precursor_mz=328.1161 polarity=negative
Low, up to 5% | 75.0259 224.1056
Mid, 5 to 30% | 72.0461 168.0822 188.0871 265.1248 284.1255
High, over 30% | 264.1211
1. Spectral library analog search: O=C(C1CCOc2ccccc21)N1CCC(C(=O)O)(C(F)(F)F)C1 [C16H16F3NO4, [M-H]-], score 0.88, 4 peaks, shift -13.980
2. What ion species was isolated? [M-H]-
3. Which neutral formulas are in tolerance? C14H15N7O3 (-0.8 ppm), C16H18F3NO3 (-1.5 ppm), C12H28NO3PS2 (-4.4 ppm); 51 CHNOPSFCl formulas within 10 ppm
4. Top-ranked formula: C16H18F3NO3
5. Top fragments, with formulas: 284.1255 C15H17F3NO-; 264.1211 C15H16F2NO-; 188.0871 C12H11FN-; 168.0822 C12H10N-; 72.0461 C3H6NO-
6. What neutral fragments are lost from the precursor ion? CO2 (carbon dioxide) to 284.1255
7. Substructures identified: carboxylic acid; amide; benzene ring; trifluoromethyl
8. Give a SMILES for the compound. CC(C(=O)O)C(=O)NC1CCCC1c1ccccc1C(F)(F)F
9. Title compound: 2-methyl-2-({2-[2-(trifluoromethyl)phenyl]cyclopentyl}carbamoyl)acetic acid
10. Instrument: Bruker timsTOF Pro 2
11. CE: 20 eV
12. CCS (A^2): 170.7
